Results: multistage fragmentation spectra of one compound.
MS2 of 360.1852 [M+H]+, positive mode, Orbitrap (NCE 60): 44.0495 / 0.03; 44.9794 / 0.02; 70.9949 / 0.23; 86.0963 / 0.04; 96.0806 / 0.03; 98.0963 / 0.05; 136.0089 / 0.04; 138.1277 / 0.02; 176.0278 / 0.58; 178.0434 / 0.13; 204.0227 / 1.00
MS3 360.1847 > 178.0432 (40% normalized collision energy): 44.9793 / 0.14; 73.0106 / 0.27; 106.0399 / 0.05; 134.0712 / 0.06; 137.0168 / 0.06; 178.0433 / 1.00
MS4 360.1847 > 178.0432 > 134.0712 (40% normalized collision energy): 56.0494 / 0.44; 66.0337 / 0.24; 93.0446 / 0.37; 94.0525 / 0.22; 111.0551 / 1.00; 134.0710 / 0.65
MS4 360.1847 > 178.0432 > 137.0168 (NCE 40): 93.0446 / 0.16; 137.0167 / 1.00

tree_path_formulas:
C18H26N5OS+ -(C10H18N2O)-> C8H8N3S+ -(CS)-> C7H8N3+
C18H26N5OS+ -(C10H18N2O)-> C8H8N3S+ -(C2H3N)-> C6H5N2S+
Question: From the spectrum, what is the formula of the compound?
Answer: C18H25N5OS
Question: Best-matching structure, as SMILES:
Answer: Cc1nc(-c2ncccn2)sc1C(=O)NCC1CCCN(C(C)C)C1
